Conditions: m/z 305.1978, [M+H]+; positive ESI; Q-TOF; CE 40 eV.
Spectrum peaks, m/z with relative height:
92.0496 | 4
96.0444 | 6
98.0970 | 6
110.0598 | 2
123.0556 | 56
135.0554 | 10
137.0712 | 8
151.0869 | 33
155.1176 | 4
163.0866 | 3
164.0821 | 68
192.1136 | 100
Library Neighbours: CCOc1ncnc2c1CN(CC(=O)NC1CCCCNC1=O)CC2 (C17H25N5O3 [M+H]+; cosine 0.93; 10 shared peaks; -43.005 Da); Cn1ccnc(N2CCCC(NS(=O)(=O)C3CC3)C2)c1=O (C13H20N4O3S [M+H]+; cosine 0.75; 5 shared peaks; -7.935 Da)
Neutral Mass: 304.1899
Candidate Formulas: C16H24N4O2 (+2.0 ppm), C11H24F4N4O (+6.2 ppm), C13H28N4O2S (-9.1 ppm), C11H22F2N8 (-9.9 ppm); 12 CHNOPSFCl formulas within 10 ppm
Formula: C16H24N4O2
Smiles: CCOc1ncnc2c1CN(CC(=O)NC1CCCC1)CC2
Name: N-cyclopentyl-2-{4-ethoxy-5H,6H,7H,8H-pyrido[4,3-d]pyrimidin-6-yl}acetamide
